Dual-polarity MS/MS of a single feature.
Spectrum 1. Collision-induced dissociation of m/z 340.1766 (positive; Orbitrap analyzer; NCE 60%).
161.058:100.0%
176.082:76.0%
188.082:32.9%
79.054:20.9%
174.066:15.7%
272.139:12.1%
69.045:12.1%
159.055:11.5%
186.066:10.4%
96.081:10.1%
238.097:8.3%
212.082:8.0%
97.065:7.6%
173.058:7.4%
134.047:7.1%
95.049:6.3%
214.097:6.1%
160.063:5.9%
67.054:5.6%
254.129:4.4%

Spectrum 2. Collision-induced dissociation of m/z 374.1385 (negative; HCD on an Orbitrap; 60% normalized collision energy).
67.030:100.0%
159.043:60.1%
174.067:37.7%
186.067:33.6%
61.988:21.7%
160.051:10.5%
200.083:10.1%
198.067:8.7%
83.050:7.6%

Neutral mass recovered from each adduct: 339.1693 from 340.1766 as [M+H]+, 339.1691 from 374.1385 as [M+Cl]-.
What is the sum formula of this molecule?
C18H21N5O2
Major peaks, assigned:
from the [M+H]+ precursor, 188.082 C10H10N3O+, 176.082 C9H10N3O+, 174.066 C9H8N3O+, 161.058 C8H7N3O+, 79.054 C6H7+
What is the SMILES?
COc1cccc2c(NC3CC(Cn4ccnc4)CC3O)ncnc12
